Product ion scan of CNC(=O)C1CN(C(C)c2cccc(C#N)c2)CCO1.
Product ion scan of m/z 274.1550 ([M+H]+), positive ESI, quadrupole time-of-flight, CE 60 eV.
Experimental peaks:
high [above 30% of base peak]: 103.0546 [C8H7+] / 77.0391 [C6H5+]
mid [5-30%]: 130.0655 [C9H8N+] / 128.0500 [C9H6N+] / 104.0516 [C7H6N+] / 102.0467 [C8H6+] / 86.0606 [C4H8NO+]
low [below 5%]: 102.0342 [C7H4N+] / 101.0390 [C8H5+]
